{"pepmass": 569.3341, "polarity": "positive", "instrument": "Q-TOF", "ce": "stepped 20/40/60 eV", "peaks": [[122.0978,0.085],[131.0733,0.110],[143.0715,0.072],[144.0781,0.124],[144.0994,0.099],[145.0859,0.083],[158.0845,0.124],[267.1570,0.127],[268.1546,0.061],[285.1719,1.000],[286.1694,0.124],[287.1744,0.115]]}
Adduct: [2M+H]+
Formula: C16H20N4O
Fragments: 285.1719 C16H21N4O+
Smiles: Cc1ccccc1-n1cc(CN2CC(O)C3(CC3)C2)nn1
